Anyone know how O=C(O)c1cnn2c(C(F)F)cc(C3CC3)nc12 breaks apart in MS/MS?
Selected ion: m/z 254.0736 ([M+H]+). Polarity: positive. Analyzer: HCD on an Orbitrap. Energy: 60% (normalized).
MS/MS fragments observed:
104.0494(30.7), 122.0400(32.4), 130.0525(31.6), 134.0400(46.1), 157.0634(54.6) (C9H7N3+), 161.0509(100.0), 181.0572(42.5), 188.0619(60.9) (C10H7FN3+)
